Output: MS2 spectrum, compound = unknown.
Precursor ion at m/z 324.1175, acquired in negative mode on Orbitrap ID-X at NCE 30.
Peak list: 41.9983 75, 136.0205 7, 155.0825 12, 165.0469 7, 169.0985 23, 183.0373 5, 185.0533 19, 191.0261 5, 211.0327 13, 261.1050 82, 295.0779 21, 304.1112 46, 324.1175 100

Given [M-H]-, one obtains M = 324.1175 + 1.0073 = 325.1248 Da.
5 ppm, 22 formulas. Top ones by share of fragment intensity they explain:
C10H20F5N3OS +0.2 ppm, 72%
C17H21ClFNO2 +0.9 ppm, 73%
C8H17F2N9OS +0.9 ppm, 85%
C16H21FNO3P +1.4 ppm, 81%
C15H17F2N3O3 +3.0 ppm, 97%
The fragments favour C15H17F2N3O3 (+3.0 ppm; RDBE 8).
Annotated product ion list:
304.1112 C15H15FN3O3-, loss of hydrogen fluoride (FH)
295.0779 C13H11F2N3O3-, loss of C2H5
261.1050 C14H14FN2O2-, loss of CH2FNO
169.0985 C8H13N2O2-, loss of C7H3F2NO
41.9983 CNO-, loss of C14H16F2N2O2; cyanate
Cleaved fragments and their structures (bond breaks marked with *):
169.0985 *CN1C(=O)NC(CC)(CC)C1=O
Annotation: CCC1(CC)NC(=O)N(CC(=O)Nc2ccc(F)cc2F)C1=O, C15H17F2N3O3
Caveat: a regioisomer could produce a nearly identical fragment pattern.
